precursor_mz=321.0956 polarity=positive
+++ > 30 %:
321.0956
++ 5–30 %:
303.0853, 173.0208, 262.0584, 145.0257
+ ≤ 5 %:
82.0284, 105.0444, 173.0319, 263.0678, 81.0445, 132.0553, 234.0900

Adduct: [M+H]+
Formula: C15H11F3N4O
Smiles: Cc1nc2c(NC(=O)c3cccc(C(F)(F)F)c3)cccn2n1
Name: N-{2-METHYL-[1,2,4]TRIAZOLO[1,5-A]PYRIDIN-8-YL}-3-(TRIFLUOROMETHYL)BENZAMIDE
Instrument: Orbitrap ID-X
Collision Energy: merged NCE 15/20/30/60
